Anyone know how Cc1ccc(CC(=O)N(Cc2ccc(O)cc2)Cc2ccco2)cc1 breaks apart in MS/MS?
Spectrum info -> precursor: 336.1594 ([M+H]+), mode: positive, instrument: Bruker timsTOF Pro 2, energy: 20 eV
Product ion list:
small (≤ 5 %): [105.0696 [C8H9+],174.0916 [C11H12NO+]]
medium (5–30 %): [136.0761 [C8H10NO+],336.1595 [C21H22NO3+],110.0603 [C6H8NO+],98.0604 [C5H8NO+]]
large (> 30 %): [230.1180 [C14H16NO2+],107.0495 [C7H7O+],134.0967 [C9H12N+],81.0336 [C5H5O+],162.0919 [C10H12NO+]]
